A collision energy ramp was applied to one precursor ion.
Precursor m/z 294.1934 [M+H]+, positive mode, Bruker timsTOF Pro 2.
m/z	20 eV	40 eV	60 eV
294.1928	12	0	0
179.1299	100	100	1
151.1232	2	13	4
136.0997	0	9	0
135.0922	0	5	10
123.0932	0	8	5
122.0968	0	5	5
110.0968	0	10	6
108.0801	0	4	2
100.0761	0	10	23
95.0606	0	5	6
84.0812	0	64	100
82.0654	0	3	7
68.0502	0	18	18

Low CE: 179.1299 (C9H15N4+) most intense. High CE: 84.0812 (C5H10N+) most intense.
Formula: C14H23N5O2
Name: 4-{1-[(1-methyl-1H-1,2,3-triazol-4-yl)methyl]piperidine-2-carbonyl}morpholine
Smiles: Cn1cc(CN2CCCCC2C(=O)N2CCOCC2)nn1
